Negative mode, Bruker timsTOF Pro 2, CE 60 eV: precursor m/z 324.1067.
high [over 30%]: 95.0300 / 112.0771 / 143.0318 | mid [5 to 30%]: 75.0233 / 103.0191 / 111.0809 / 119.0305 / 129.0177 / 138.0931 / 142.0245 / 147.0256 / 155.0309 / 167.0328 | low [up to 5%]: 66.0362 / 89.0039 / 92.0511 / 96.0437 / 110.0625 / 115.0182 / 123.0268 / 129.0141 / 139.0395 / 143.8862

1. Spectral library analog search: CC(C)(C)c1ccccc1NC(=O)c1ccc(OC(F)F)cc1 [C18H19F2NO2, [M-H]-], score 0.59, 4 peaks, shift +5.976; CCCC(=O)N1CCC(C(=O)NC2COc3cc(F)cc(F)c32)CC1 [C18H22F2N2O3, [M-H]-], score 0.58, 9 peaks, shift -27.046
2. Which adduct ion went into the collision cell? [M-H]-
3. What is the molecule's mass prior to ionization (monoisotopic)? 325.1126
4. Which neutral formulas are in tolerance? C17H13F2N5 (+0.2 ppm), C12H19N7S2 (-1.1 ppm), C14H22F3NS2 (-1.8 ppm), C16H17F2NO4 (+4.3 ppm), C15H19NO7 (-6.7 ppm); 50 CHNOPSFCl formulas within 10 ppm
5. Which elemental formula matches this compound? C16H17F2NO4
6. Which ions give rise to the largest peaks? 143.0318 C7H5F2O-, 112.0771 C6H10NO-, 95.0300 C6H4F-
7. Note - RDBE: 8
8. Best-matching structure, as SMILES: O=C(O)C1(C(=O)NC2COc3c(F)cc(F)cc3C2)CCCC1
